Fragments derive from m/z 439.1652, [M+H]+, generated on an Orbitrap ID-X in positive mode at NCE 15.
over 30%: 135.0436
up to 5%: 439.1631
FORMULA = C27H22N2O4
FRAGMENTS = 135.0436 C8H7O2+
GROUPS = amide, imide, methoxy, benzene ring
SMILES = c1(OC)ccc(C(=O)NN2C(=O)C3C4c5ccccc5C(C)(c5ccccc54)C3C2=O)cc1
